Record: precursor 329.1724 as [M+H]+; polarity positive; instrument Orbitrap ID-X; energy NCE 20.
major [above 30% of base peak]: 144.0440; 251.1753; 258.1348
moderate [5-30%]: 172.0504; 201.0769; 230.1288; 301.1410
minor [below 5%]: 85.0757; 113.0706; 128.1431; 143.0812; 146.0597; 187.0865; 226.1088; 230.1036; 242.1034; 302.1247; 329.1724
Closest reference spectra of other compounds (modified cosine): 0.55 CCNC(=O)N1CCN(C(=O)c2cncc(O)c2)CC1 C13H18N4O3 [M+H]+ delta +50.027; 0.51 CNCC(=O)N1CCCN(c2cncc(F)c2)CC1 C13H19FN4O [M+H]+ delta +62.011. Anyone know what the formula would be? C16H20N6O2. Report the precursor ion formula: C16H21N6O2+. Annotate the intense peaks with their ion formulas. 301.1410 C14H17N6O2+; 258.1348 C13H16N5O+; 230.1288 C13H16N3O+; 201.0769 C10H9N4O+; 144.0440 C9H6NO+. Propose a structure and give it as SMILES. CCNC(=O)N1CCN(C(=O)c2cccc(-n3ccnn3)c2)CC1.
